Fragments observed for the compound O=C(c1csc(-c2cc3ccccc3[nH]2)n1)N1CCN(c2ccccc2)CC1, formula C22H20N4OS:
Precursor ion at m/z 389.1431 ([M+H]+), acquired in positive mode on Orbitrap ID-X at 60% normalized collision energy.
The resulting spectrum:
strong (>30%): 148.022 155.060 199.033 245.038
medium (5-30%): 85.969 160.022 226.044
weak (<5%): 270.070
